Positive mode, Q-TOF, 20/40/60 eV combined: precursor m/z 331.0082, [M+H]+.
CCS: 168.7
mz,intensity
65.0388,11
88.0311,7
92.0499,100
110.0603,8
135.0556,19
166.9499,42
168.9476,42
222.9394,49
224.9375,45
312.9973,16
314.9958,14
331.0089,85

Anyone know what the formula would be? C15H11BrN2O2. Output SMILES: Cc1cccc(NC(=O)c2cc3cc(Br)ccc3o2)n1.
